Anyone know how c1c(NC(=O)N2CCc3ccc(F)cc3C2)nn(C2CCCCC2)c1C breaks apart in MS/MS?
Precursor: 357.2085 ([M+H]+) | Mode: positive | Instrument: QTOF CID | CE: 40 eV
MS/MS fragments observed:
275.132 9 C14H16FN4O+; 206.130 13 C11H16N3O+; 178.067 16 C10H9FNO+; 160.057 5 C10H7FN+; 152.088 100 C9H11FN+; 135.062 7 C9H8F+; 124.051 90 C5H6N3O+; 123.061 12 C8H8F+
